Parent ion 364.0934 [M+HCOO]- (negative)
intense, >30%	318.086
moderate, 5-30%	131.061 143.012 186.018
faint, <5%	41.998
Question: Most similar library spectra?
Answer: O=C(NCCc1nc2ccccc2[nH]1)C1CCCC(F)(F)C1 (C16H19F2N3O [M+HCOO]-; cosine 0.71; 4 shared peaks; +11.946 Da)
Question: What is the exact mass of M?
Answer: 319.0948
Question: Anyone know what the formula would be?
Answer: C13H14ClN7O
Question: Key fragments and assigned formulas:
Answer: 318.086 C13H13ClN7O-, 186.018 C5H5ClN5O-
Question: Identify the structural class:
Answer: Organoheterocyclic compounds > Diazines > Pyrazines
Question: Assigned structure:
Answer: c1cccc(CN=C(N)NC(=O)c2nc(Cl)c(N)nc2N)c1
Question: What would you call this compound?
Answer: Benzamil
Question: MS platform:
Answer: Orbitrap ID-X
Question: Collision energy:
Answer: NCE 20%
